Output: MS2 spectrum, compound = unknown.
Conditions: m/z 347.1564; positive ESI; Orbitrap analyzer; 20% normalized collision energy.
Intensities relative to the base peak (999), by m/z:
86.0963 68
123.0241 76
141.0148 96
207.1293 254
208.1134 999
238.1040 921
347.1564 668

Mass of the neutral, [M+H]+ basis: 347.1564 - 1.0073 = 346.1491 Da
Formula: C19H20F2N2O2, -0.5 ppm, RDBE 10 (one of 33 candidates at 5 ppm).
Interpretation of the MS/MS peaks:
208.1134 C12H15FNO+, loss of C7H6FNO
207.1293 C12H16FN2+, loss of C7H5FO2
123.0241 C7H4FO+, loss of C12H17FN2O
86.0963 C5H12N+, loss of C14H9F2NO2
The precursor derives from 2-fluoro-N-{3-[(2-fluorobenzoyl)amino]-2,2-dimethylpropyl}benzamide (C19H20F2N2O2), SMILES C(=O)(NCC(C)(C)CNC(=O)c1ccccc1F)c1ccccc1F.
